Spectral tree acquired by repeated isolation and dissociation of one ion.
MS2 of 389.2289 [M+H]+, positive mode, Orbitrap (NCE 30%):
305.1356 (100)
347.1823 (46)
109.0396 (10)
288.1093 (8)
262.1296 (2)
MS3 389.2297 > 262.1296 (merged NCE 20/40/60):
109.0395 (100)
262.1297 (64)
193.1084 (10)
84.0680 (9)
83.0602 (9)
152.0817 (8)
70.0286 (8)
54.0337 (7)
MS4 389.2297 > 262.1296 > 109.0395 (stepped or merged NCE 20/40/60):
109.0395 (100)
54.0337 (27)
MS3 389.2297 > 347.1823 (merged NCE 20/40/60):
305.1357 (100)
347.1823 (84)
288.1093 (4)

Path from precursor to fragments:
C19H29N6O3+ -(C3H6)-> C16H23N6O3+
Give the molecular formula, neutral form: C19H28N6O3
Candidate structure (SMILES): CC(C)n1c(N2CCN(C(=O)c3ccnn3C)CC2)cc(=O)n(C(C)C)c1=O
